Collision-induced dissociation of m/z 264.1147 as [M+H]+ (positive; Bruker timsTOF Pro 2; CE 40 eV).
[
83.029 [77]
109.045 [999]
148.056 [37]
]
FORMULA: C13H14FN3O2
PRECURSOR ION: C13H15FN3O2+
FRAGMENTS: 148.056 C9H7FN+; 109.045 C7H6F+
DIAGNOSTIC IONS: 109.045 = fluorobenzyl
SMILES: Cc1cc(NC(=O)N(C)Cc2ccc(F)cc2)no1
